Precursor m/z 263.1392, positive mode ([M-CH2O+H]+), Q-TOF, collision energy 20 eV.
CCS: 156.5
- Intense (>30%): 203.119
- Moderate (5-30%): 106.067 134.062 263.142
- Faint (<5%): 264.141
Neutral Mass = 292.1423
Formula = C15H20N2O4
Fragments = 203.119 C12H15N2O+, 134.062 C8H8NO+, 106.067 C7H8N+
Smiles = CCc1cccnc1C(=O)N1CCCC1(COC)C(=O)O
